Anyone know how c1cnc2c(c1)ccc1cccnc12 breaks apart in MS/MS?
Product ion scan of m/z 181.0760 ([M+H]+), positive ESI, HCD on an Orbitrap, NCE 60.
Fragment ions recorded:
181.0762;100
154.0651;30
179.0606;5
127.0541;3
155.0604;3
